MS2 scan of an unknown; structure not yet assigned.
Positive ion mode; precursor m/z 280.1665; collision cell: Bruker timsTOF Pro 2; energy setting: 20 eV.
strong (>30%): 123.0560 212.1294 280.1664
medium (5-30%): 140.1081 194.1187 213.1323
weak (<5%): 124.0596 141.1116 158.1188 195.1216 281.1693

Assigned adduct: [M+H]+. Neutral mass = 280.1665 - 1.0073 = 279.1592 Da.
12 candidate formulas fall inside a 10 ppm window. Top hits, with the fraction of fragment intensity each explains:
C14H21N3O3 +3.3 ppm, 92%
C9H22ClN7O +6.4 ppm, 63%
C8H22N7O2P +7.0 ppm, 64%
Note: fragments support C14H21N3O3 best. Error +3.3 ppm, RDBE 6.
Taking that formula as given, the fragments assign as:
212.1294 C11H18NO3+, loss of C3H4N2
194.1187 C11H16NO2+, loss of C3H6N2O
140.1081 C8H14NO+, loss of C6H8N2O2
123.0560 C6H7N2O+, loss of C8H15NO2
Which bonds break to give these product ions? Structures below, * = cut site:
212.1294 *CCC(=O)N1CCCC(CC(=O)O)CC1
194.1187 *CCC(=O)N1CCCC(CC(*)=O)CC1
123.0560 *C(=O)CCn1cccn1
Output: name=2-{1-[3-(1H-pyrazol-1-yl)propanoyl]azepan-4-yl}acetic acid; formula=C14H21N3O3; smiles=O=C(O)CC1CCCN(C(=O)CCn2cccn2)CC1
